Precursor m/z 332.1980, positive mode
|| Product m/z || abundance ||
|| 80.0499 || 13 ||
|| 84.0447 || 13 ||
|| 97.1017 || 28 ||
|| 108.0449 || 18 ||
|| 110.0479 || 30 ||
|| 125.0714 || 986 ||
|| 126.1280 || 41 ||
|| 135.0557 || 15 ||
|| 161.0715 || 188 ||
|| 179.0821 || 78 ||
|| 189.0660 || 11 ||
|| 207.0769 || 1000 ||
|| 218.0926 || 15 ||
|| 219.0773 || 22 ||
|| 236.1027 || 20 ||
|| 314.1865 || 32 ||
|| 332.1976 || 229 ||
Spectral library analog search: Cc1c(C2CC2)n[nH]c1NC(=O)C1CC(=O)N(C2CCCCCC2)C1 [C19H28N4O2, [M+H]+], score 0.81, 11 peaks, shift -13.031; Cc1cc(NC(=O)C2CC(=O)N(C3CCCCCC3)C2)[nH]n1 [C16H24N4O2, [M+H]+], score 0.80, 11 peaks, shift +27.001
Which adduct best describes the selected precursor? [M+H]+
Neutral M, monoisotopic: 331.1896
Chemical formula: C18H25N3O3
2D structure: COc1ccncc1NC(=O)C1CC(=O)N(C2CCC(C)CC2)C1
Which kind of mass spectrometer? Bruker timsTOF Pro 2
Collision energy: 20/40/60 eV combined
CCS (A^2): 182.4
